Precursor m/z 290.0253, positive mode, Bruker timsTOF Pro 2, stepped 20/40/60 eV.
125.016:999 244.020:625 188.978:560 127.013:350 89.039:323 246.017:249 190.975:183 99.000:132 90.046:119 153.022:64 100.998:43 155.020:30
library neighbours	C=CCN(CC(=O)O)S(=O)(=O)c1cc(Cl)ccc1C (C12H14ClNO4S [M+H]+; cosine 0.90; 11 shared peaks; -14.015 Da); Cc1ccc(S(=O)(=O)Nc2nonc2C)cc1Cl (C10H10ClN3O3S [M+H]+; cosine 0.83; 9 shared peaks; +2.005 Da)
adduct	[M+H]+
formula	C11H12ClNO4S
precursor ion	C11H13ClNO4S+
neutral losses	CH2O2 (formic acid (or H2O + CO)) to 244.020
diagnostic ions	125.016 = chlorobenzyl
groups	carboxylic acid, sulfonamide, benzene ring, aryl chloride
smiles	Cc1cc(S(=O)(=O)N2CCC2C(=O)O)ccc1Cl
